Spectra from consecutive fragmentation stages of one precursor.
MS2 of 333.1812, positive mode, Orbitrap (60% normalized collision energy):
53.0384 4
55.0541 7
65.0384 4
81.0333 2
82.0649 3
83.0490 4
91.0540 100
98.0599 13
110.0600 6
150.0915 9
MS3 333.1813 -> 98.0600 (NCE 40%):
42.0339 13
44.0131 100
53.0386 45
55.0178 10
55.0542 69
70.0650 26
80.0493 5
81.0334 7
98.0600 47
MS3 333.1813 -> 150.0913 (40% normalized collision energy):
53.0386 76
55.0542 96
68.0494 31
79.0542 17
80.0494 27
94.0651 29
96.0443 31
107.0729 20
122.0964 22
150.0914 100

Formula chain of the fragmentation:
C18H25N2O4+ -(C13H17NO3)-> C5H8NO+
C18H25N2O4+ -(C9H13NO3)-> C9H12NO+
ADDUCT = [M+H]+
FORMULA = C18H24N2O4
SMILES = C1(CC(N)=O)CN(C(=O)C2(OCc3ccccc3)CCOCC2)C1
